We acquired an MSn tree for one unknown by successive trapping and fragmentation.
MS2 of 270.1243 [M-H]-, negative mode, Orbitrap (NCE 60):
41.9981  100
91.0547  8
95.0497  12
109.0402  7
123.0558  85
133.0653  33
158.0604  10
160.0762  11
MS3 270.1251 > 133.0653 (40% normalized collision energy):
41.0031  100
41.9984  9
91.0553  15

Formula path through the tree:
C15H16N3O2- -(C6H7N3O)-> C9H9O-
{"formula": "C15H17N3O2", "smiles": "Cc1ccc(C(=O)N2CCC(c3cc(O)[nH]n3)C2)cc1"}
